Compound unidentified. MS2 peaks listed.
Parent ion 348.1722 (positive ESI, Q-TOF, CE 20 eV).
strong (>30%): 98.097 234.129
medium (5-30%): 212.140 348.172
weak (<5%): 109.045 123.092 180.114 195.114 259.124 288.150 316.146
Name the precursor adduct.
[M+H]+
What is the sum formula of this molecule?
C18H22FN3O3
2D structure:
COCc1nc(C2CCCCCN2C(=O)Cc2ccccc2F)no1
